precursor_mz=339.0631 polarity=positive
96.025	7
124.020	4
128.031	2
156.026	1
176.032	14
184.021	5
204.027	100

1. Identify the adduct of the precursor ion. [M+H]+
2. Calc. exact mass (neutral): 338.0548
3. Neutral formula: C12H13F3N2O4S
4. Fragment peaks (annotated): 176.032 C7H5F3NO+
5. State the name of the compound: N-(1,1-dioxo-1lambda6-thiolan-3-yl)-2-(2,2,2-trifluoroethoxy)pyridine-3-carboxamide
6. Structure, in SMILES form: FC(F)(F)COc1ncccc1C(=O)NC1CCS(=O)(=O)C1
7. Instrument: Bruker timsTOF Pro 2
8. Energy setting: 40 eV
9. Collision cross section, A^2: 166.8
